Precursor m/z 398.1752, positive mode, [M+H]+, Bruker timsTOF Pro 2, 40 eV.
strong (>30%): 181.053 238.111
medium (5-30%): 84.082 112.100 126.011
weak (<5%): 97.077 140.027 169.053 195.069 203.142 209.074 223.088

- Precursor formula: C21H25ClN5O+
- Main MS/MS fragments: 238.111 C12H17ClN3+; 181.053 C9H10ClN2+; 126.011 C6H5ClN+; 112.100 C6H12N2+; 84.082 C5H10N+
- Provide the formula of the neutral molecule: C21H24ClN5O
- Substructures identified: tertiary amine; benzene ring; pyridine; piperazine; aryl chloride
- Structural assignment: Cc1ccc(-c2noc(C(C)N3CCN(Cc4ccncc4Cl)CC3)n2)cc1
